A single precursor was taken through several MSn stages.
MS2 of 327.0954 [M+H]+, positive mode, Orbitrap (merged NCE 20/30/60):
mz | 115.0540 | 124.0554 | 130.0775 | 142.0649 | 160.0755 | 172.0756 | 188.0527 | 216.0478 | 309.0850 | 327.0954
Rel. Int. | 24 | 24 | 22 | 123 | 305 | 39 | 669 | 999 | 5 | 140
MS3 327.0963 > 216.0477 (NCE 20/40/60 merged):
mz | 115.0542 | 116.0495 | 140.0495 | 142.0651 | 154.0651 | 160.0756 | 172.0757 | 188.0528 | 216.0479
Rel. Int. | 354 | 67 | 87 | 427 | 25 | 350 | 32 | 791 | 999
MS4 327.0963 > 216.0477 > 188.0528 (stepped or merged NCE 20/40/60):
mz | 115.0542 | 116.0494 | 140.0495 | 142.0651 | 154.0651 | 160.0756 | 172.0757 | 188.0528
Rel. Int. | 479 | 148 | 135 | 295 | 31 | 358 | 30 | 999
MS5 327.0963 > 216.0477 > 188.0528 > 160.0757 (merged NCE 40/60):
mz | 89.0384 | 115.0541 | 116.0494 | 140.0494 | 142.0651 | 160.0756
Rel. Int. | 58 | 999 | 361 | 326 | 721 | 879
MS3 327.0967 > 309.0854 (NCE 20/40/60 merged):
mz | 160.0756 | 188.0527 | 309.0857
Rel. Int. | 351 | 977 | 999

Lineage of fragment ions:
C18H16FN2OS+ -(C6H6FN)-> C12H10NOS+ -(CO)-> C11H10NS+
C18H16FN2OS+ -(H2O)-> C18H14FN2S+
{"formula": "C18H15FN2OS", "smiles": "Cc1cc(SCC(=O)Nc2ccccc2F)nc2ccccc12"}
